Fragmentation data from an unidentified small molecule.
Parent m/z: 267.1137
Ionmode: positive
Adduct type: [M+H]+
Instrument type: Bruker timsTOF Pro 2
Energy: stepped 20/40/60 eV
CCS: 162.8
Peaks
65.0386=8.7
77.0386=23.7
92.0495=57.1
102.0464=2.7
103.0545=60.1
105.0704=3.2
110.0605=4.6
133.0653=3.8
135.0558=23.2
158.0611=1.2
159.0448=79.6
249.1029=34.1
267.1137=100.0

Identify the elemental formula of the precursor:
C16H15N2O2+
Are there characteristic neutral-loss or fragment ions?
77.0386 = phenyl
Chemical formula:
C16H14N2O2
Groups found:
amide, benzene ring, pyridine, furan
In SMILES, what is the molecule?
Cc1ccc2oc(C(=O)Nc3cccc(C)n3)cc2c1
